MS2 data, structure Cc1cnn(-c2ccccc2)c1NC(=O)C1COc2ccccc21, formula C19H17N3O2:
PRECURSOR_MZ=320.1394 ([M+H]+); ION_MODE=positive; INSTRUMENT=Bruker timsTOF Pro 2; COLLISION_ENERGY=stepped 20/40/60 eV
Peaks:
m/z | abundance | Ion
91.055 | 0.330 | C7H7+
120.081 | 0.040 | C8H10N+
130.066 | 0.153 | C9H8N+
132.070 | 0.077 | 
157.076 | 0.042 | C10H9N2+
174.103 | 0.351 | C10H12N3+
320.141 | 1.000 | C19H18N3O2+
